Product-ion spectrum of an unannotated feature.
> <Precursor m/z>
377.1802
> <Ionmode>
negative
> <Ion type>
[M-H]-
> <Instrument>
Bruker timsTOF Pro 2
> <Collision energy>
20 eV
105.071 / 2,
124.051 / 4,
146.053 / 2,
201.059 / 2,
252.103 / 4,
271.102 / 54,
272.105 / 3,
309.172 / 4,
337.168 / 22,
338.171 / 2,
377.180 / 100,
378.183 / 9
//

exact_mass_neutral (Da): 378.1867. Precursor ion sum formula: C19H23F2N4O2-. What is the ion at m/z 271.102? C11H13F2N4O2-. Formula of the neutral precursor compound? C19H24F2N4O2. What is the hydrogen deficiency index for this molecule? 9. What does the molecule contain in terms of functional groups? alcohol, urea, benzene ring, piperidine, pyrazole. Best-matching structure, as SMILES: Cc1cccc(CC2(O)CCN(C(=O)Nc3cnn(C)c3C(F)F)CC2)c1.
